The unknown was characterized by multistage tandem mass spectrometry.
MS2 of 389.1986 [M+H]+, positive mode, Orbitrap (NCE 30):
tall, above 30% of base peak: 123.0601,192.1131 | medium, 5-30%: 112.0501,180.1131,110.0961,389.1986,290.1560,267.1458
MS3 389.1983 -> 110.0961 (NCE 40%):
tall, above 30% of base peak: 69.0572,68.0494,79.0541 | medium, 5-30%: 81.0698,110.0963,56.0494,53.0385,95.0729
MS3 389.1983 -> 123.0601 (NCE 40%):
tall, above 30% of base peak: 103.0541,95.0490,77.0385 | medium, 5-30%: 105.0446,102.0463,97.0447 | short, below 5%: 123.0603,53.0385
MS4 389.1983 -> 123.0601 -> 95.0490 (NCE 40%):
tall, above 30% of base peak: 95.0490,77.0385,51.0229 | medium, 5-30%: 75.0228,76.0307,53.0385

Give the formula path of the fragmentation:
C20H26FN4O3+ -(C13H14FN3O3)-> C7H12N+
C20H26FN4O3+ -(C12H18N4O3)-> C8H8F+
{"formula": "C20H25FN4O3", "smiles": "Cn1c(C2C(C3CC3)CCN2C(=O)COCCc2cccc(F)c2)n[nH]c1=O"}
